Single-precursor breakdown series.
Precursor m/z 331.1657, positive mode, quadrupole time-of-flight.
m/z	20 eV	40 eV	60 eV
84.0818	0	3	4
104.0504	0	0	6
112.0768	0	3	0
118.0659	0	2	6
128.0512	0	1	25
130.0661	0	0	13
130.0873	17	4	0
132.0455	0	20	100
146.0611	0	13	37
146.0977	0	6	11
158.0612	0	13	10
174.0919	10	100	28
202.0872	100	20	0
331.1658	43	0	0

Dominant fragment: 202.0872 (C12H12NO2+) at low energy, 132.0455 (C8H6NO+) at high energy.
What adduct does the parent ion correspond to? [M+H]+. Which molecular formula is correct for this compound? C18H22N2O4. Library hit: 3-methyl-1-[3-(2-oxo-1,2,3,4-tetrahydroquinolin-3-yl)propanoyl]pyrrolidine-3-carboxylic acid. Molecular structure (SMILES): CC1(C(=O)O)CCN(C(=O)CCC2Cc3ccccc3NC2=O)C1.
